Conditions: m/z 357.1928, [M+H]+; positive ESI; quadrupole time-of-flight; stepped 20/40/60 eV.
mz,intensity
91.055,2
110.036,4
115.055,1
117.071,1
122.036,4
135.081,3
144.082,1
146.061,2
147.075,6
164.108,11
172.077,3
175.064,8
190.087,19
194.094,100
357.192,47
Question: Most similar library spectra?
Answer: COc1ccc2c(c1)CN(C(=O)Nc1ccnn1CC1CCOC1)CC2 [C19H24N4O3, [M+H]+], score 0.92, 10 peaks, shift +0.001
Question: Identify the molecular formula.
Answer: C19H24N4O3
Question: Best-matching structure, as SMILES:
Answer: COc1cccc2c1CCN(C(=O)Nc1ccnn1CC1CCOC1)C2
